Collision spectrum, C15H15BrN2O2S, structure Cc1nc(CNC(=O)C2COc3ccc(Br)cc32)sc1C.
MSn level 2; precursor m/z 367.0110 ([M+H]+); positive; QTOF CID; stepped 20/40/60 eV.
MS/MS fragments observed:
126.038 100
367.011 42
86.019 17
118.042 17
85.011 3
70.996 3
196.961 3
